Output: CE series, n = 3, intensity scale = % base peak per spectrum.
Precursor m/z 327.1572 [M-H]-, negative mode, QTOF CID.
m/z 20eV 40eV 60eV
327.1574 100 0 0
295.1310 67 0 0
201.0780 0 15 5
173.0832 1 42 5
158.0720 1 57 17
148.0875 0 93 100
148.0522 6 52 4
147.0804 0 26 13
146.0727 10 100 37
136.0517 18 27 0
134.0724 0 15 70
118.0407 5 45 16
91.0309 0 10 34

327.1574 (C16H19N6O2-) is most intense at low collision energy but is overtaken by 148.0875 (C8H10N3-) at high collision energy.
- Can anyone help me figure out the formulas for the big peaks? 295.1310 C15H15N6O-; 201.0780 C10H9N4O-; 173.0832 C9H9N4-; 158.0720 C9H8N3-; 148.0875 C8H10N3-; 148.0522 C7H6N3O-; 146.0727 C8H8N3-; 136.0517 C6H6N3O-
- Composition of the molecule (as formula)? C16H20N6O2
- 2D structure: COC1CC(c2nc(C3CC3)n[nH]2)N(C(=O)c2cnc(C)cn2)C1
